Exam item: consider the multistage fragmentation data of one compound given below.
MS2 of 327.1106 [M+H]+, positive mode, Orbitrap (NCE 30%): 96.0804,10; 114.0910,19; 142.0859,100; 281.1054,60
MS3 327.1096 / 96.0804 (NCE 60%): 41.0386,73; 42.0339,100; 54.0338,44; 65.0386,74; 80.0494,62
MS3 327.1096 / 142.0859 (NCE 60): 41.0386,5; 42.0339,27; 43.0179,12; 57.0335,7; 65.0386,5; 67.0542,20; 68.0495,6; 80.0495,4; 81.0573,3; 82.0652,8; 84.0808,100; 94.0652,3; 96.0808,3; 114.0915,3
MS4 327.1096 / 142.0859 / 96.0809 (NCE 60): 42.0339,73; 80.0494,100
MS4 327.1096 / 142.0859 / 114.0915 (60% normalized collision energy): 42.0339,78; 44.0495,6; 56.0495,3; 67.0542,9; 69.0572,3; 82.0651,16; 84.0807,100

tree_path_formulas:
C15H20ClN2O4+, minus C9H10ClNO4 gives C6H10N+
C15H20ClN2O4+, minus C8H8ClNO2 gives C7H12NO2+, minus CH2O2 gives C6H10N+
C15H20ClN2O4+, minus C8H8ClNO2 gives C7H12NO2+, minus CO gives C6H12NO+
1. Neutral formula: C15H19ClN2O4
2. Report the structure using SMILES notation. COc1ccc(NC(=O)CN2CCCC2(C)C(=O)O)cc1Cl
